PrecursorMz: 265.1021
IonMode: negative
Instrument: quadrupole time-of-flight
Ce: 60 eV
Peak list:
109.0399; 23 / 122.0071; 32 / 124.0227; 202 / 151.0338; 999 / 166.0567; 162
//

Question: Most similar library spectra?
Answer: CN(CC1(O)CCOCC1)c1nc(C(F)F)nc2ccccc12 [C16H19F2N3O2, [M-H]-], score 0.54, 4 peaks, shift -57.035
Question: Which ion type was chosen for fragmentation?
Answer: [M-H]-
Question: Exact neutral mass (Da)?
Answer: 266.1089
Question: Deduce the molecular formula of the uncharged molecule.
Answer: C13H18N2O2S
Question: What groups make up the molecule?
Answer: amide, thiazole
Question: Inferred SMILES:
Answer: CC1(C(=O)Nc2nc3c(s2)CCC3(C)C)COC1
